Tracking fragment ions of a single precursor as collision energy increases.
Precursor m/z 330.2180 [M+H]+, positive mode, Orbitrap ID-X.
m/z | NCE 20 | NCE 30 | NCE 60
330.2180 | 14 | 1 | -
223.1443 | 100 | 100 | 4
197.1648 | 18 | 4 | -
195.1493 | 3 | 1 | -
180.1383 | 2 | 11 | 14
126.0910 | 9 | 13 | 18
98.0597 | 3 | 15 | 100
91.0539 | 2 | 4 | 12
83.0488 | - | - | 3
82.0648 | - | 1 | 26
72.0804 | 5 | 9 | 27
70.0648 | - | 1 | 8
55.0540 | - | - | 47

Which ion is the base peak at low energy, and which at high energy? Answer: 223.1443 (C12H19N2O2+) and 98.0597 (C5H8NO+), respectively.
Formula: C19H27N3O2
Smiles: O=C(CC1CCN(C(=O)NCc2ccccc2)CC1)N1CCCC1
